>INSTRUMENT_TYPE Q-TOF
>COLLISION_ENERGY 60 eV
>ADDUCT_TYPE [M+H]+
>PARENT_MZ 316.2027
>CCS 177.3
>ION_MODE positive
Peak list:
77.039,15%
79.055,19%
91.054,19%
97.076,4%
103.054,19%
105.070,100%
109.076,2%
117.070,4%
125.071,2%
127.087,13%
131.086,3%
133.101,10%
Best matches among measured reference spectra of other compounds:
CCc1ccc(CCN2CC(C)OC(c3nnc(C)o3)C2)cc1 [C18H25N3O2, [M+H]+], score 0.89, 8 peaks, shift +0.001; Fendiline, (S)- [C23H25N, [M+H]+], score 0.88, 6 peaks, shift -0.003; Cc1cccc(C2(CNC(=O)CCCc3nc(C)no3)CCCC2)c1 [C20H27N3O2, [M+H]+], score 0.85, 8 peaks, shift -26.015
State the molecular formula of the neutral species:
C18H25N3O2
Peak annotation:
105.070 C8H9+, 91.054 C7H7+, 79.055 C6H7+
What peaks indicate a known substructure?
91.054 = benzyl/tropylium; 77.039 = phenyl
What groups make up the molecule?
amide; benzene ring; pyrazole
2D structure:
CCc1ccc(C(C)NC(=O)COc2c(C)nn(C)c2C)cc1
